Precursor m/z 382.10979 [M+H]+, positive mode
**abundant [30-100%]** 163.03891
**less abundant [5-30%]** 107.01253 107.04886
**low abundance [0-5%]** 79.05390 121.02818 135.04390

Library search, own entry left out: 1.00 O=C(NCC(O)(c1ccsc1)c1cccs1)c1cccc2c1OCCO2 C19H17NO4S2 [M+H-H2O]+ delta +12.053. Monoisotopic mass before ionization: 381.1035. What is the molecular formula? C21H19NO4S. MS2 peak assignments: 163.03891 C9H7O3+; 107.04886 C7H7O+; 107.01253 C6H3O2+; 79.05390 C6H7+. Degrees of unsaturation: 13. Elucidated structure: C(NC(=O)c1cccc2c1OCCO2)C(O)c1ccc(-c2cccs2)cc1. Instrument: Orbitrap ID-X. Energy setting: 60% (normalized).
